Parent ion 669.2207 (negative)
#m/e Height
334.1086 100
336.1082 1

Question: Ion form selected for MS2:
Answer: [2M-H]-
Question: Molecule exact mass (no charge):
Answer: 335.1149
Question: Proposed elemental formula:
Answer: C15H18ClN5O2
Question: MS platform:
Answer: Bruker timsTOF Pro 2
Question: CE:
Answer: 40 eV
Question: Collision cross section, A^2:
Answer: 239.9
